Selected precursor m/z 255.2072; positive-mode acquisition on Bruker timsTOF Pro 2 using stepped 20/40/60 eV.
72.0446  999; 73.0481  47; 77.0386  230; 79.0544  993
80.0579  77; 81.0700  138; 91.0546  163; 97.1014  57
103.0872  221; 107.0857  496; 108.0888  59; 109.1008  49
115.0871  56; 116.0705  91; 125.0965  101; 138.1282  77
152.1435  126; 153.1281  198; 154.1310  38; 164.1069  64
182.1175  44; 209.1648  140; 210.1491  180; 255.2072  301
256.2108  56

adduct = [M+H]+
neutral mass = 254.1994
candidate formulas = C14H26N2O2 (+1.9 ppm), C7H23FN8O (+8.0 ppm)
formula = C14H26N2O2
fragments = 210.1491 C12H20NO2+, 153.1281 C10H17O+, 107.0857 C8H11+, 103.0872 C4H11N2O+, 91.0546 C7H7+, 79.0544 C6H7+, 77.0386 C6H5+, 72.0446 C3H6NO+
smiles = CCOC1CC(N(C)C(=O)N(C)C)C12CCCC2
name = 1-{3-ethoxyspiro[3.4]octan-1-yl}-1,3,3-trimethylurea
